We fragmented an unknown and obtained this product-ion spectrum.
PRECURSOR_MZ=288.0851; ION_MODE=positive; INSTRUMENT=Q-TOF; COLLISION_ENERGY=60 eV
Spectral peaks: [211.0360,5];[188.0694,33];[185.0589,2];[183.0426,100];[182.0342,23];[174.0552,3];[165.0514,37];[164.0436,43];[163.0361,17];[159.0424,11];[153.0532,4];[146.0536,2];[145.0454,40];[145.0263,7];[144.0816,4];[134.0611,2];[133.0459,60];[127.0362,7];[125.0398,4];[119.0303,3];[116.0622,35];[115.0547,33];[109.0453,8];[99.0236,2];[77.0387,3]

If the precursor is [M+H]+, then M = 288.0851 - 1.0073 = 287.0778 Da.
Accurate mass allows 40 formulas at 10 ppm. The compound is C13H12F3NO3 (+3.1 ppm, 7 rings plus double bonds).
The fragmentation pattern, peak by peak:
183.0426 C10H6F3+, loss of C3H7NO3
165.0514 C10H7F2+, loss of C3H6FNO3
164.0436 C10H6F2+, loss of C3H7FNO3
116.0622 C9H8+, loss of C4H5F3NO3
115.0547 C9H7+, loss of C4H6F3NO3
The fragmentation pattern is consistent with CN1C(=O)CC(C(=O)O)C1c1ccc(C(F)(F)F)cc1, formula C13H12F3NO3.
